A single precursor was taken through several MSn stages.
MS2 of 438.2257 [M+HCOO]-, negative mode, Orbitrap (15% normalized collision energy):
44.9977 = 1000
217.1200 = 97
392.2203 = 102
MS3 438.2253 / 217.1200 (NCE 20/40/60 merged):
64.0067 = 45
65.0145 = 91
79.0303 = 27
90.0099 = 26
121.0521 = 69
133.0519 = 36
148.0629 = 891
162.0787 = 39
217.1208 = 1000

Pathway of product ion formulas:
C22H28N7O3-, minus C12H15NO3 gives C10H13N6-
- MolecularFormula: C21H27N7O
- SMILES: Cc1cc(C)cc(C(C)NC(=O)N2CCN(c3ncnc4c3cnn4C)CC2)c1
- Best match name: N-[1-(3,5-dimethylphenyl)ethyl]-4-{1-methyl-1H-pyrazolo[3,4-d]pyrimidin-4-yl}piperazine-1-carboxamide
